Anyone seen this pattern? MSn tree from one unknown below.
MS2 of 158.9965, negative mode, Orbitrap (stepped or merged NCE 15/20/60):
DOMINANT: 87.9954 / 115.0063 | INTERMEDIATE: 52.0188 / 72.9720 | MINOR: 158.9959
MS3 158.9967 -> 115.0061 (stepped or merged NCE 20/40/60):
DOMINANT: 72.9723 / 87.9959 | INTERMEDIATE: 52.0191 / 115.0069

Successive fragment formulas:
C5H4ClN2O2- -(CO2)-> C4H4ClN2-
1. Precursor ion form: [M-H]-
2. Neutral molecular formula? C5H5ClN2O2
3. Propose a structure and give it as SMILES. Cn1ncc(Cl)c1C(=O)O
